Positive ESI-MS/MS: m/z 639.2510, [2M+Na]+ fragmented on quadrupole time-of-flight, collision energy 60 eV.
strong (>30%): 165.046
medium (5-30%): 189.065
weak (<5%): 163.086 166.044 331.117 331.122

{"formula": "C14H20N4O2S", "fragments": "165.046 C6H10N2NaS+", "smiles": "Cc1nc(CNC(=O)Nc2cc(C(C)(C)C)on2)sc1C"}
